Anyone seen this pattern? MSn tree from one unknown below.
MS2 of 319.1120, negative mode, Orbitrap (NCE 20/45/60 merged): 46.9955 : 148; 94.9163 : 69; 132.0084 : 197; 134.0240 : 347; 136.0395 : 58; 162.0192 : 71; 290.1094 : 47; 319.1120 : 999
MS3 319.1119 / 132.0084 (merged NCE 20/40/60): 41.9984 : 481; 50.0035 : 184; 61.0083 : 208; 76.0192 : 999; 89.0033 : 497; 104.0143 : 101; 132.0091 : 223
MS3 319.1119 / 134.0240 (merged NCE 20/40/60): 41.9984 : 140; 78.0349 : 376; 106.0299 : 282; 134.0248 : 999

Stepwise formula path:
C16H19N2O3S-, minus C9H17NOS gives C7H2NO2-
C16H19N2O3S-, minus C9H15NOS gives C7H4NO2-
{"adduct": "[M-H]-", "formula": "C16H20N2O3S", "smiles": "CSC1CC2CCC(C1)N2C(=O)Nc1ccc2c(c1)OCO2"}
